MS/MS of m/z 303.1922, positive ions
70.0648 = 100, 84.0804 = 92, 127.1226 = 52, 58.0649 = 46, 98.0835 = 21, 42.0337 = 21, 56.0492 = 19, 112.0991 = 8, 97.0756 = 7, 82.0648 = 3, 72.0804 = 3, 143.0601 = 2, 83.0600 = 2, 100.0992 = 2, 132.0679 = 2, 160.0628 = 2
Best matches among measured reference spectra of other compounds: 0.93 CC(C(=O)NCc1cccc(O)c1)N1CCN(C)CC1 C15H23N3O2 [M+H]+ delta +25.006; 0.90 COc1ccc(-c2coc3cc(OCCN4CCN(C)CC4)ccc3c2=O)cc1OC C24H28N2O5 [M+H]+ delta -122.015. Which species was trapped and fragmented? [M+H]+. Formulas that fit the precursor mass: C15H30N2S2 (-0.4 ppm), C20H24F2 (+1.0 ppm), C15H22N6O (-1.9 ppm), C10H22F4N6 (+2.4 ppm), C17H31ClS (+4.7 ppm); 8 CHNOPSFCl formulas within 5 ppm. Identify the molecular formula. C15H22N6O. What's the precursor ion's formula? C15H23N6O+. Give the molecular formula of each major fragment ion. 127.1226 C7H15N2+; 84.0804 C5H10N+; 70.0648 C4H8N+. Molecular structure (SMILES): COc1cccc(-c2cn(CCN3CCN(C)CC3)nn2)n1. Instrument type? Orbitrap ID-X. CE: NCE 60.
